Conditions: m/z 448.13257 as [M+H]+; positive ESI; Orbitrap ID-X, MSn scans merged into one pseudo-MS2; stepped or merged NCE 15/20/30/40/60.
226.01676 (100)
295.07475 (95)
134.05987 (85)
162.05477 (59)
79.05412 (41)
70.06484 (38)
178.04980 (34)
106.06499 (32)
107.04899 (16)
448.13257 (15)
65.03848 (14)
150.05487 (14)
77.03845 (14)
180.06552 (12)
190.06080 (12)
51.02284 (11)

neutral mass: 447.1264
formula: C21H22FN3O5S
precursor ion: C21H23FN3O5S+
fragments: 295.07475 C13H15N2O4S+, 226.01676 C9H8NO4S+, 134.05987 C8H8NO+
smiles: Cc1ccc(NC(=O)C2CCCN2S(=O)(=O)c2cc3c(cc2C)NC(=O)CO3)cc1F
